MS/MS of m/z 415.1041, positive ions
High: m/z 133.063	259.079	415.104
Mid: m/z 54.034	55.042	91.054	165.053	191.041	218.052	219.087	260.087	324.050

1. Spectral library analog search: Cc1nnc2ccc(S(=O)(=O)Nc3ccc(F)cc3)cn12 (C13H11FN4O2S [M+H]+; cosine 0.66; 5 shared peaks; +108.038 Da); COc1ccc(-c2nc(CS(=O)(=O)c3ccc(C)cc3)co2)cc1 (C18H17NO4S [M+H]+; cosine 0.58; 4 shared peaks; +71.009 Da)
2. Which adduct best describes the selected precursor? [M+H]+
3. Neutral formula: C20H16F2N4O2S
4. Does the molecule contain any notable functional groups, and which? aniline nitrogen; sulfonamide; benzene ring; pyridine; aryl fluoride
5. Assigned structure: Cc1nnc2ccc(S(=O)(=O)N(Cc3ccccc3)c3cc(F)cc(F)c3)cn12
6. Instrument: Orbitrap ID-X, MSn scans merged into one pseudo-MS2
7. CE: stepped or merged NCE 20/40/45/60
